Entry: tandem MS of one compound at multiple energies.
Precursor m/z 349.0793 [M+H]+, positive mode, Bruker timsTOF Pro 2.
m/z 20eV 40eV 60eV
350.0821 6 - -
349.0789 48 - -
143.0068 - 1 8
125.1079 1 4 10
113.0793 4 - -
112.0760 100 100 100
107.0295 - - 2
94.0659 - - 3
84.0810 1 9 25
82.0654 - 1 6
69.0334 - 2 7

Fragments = 125.1079 C7H13N2+, 112.0760 C6H10NO+, 84.0810 C5H10N+
Formula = C14H18ClFN2O3S
Smiles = C1CCN(CCN(C)S(=O)(=O)c2cc(C)c(F)cc2Cl)C1=O
Name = 2-chloro-4-fluoro-N,5-dimethyl-N-[2-(2-oxopyrrolidin-1-yl)ethyl]benzene-1-sulfonamide
